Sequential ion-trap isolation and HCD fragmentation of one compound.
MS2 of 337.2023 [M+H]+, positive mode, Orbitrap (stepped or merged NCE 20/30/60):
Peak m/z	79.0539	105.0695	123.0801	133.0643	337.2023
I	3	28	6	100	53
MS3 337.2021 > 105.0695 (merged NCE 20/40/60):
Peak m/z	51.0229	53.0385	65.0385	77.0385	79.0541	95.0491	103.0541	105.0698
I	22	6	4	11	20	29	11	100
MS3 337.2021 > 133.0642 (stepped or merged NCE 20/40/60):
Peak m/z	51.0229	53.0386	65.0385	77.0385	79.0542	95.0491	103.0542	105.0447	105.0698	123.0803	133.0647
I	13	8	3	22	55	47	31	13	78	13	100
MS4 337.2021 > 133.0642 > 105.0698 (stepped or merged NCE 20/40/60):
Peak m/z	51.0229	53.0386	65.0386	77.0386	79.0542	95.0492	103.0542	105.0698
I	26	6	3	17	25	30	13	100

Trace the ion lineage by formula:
C20H25N4O+ -(C12H16N4O)-> C8H9+
C20H25N4O+ -(C11H16N4)-> C9H9O+ -(CO)-> C8H9+
{"formula": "C20H24N4O", "smiles": "Cc1ccc(C(=O)N2CCN(c3ccc(C4CC4)nn3)CC2)c(C)c1"}
